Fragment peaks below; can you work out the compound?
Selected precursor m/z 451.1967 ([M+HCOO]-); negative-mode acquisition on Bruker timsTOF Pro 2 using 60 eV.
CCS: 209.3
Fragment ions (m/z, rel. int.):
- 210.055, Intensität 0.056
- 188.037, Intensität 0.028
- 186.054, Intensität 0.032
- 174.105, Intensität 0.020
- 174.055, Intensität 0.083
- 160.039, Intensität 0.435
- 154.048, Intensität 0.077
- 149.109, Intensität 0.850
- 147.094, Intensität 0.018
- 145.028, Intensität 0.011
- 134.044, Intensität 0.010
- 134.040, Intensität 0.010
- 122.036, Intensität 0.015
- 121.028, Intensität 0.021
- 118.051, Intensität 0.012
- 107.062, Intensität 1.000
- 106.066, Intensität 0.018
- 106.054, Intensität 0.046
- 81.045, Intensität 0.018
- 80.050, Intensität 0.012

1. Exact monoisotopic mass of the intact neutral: 406.1980
2. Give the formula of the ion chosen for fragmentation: C22H26F3N4O3-
3. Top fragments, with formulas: 186.054 C9H7F3N-, 174.055 C8H7F3N-, 160.039 C7H5F3N-, 149.109 C9H13N2-, 107.062 C6H7N2-, 106.054 C6H6N2-
4. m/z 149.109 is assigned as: C9H13N2-
5. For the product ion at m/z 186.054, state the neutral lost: C13H19N3O3
6. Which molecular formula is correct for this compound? C21H25F3N4O
7. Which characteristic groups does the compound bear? amide, aniline nitrogen, benzene ring, pyrrolidine, pyrazole, trifluoromethyl
8. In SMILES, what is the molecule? CCCn1ncc(C(=O)NC2CCN(c3ccc(C(F)(F)F)cc3)C2)c1C1CC1
